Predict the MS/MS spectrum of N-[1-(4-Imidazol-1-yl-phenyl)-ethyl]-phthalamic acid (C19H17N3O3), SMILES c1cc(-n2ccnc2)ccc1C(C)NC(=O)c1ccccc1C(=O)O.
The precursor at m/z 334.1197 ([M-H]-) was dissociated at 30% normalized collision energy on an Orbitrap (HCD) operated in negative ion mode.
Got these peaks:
143.0607:6[C9H7N2-] 212.0820:8[C12H10N3O-] 275.1055:15 290.1289:100[C18H16N3O-]
